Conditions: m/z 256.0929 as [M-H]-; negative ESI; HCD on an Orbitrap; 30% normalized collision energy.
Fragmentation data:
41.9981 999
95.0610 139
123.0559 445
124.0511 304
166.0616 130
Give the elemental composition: C10H15N3O5. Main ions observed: 166.0616 C7H8N3O2-, 124.0511 C5H6N3O-, 123.0559 C6H7N2O-, 95.0610 C5H7N2-, 41.9981 CNO-. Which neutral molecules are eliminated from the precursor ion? C5H8O4 (an anhydropentose) to 124.0511. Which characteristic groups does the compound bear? alcohol; pyrimidine. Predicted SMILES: C1(n2cc(C)c(N)nc2=O)OC(CO)C(O)C1O. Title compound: 5-Methylcytidine.
